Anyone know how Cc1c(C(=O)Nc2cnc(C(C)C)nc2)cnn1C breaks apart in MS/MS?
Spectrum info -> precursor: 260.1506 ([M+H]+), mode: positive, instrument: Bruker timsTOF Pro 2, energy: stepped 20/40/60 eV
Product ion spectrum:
strong (>30%): 123.0557 [C6H7N2O+] 260.1512 [C13H18N5O+]
medium (5-30%): 164.0822 [C8H10N3O+] 138.1032 [C7H12N3+]
weak (<5%): 139.0869 149.0584 [C7H7N3O+] 148.0510 [C7H6N3O+] 122.0713 [C6H8N3+]
